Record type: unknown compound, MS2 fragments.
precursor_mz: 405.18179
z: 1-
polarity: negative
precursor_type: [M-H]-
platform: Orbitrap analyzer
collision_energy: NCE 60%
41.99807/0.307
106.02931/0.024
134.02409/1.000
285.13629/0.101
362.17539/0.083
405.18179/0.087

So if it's [M-H]-, the molecule itself is 405.18179 + 1.0073 = 406.1891 Da.
With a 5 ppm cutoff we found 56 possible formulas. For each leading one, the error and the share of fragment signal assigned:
C24H26N2O4 -0.5 ppm, 100%
C14H24F2N8O4 +0.5 ppm, 100%
C16H30N4O6S +1.1 ppm, 100%
Coverage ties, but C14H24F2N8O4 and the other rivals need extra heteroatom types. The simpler C24H26N2O4 is right (-0.5 ppm; RDBE 13).
Fragment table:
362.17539 C23H24NO3-, loss of isocyanic acid (CHNO)
285.13629 C17H19NO3-, loss of C7H6NO
134.02409 C7H4NO2-, loss of C17H21NO2
41.99807 CNO-, loss of C23H25NO3; cyanate
Putative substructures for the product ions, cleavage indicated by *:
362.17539 *c1cccc(Oc2ccc(NC(=O)C34CC5CC(CC(O)(C5)C3)C4)cc2)c1
285.13629 *Oc1ccc(NC(=O)C23CC4CC(CC(O)(C4)C2)C3)cc1
134.02409 *Oc1cccc(C(N)=O)c1
Taken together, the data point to NC(=O)c1cccc(Oc2ccc(NC(=O)C34CC5CC(CC(O)(C5)C3)C4)cc2)c1 (C24H26N2O4).
Any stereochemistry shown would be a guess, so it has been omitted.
